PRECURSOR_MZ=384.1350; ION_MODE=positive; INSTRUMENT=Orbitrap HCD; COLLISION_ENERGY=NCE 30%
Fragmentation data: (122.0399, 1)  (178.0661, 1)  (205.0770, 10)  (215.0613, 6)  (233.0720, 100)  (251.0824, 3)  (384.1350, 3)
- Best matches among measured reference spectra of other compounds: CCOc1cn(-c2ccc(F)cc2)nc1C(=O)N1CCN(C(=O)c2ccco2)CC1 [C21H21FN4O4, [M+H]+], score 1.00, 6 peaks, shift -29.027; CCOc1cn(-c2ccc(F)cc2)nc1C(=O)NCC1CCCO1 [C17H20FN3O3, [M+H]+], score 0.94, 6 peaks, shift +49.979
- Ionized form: [M+H]+
- Possible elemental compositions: C20H18FN3O4 (-1.1 ppm), C21H19F2N3S (+2.5 ppm), C20H21ClF3NO (+3.5 ppm); 58 CHNOPSFCl formulas within 5 ppm
- Formula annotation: C20H18FN3O4
- Calculated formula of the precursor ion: C20H19FN3O4+
- Can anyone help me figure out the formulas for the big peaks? 233.0720 C12H10FN2O2+; 215.0613 C12H8FN2O+; 205.0770 C11H10FN2O+
- Propose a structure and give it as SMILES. CCOc1cn(-c2ccc(F)cc2)nc1C(=O)Nc1ccc2c(c1)OCCO2
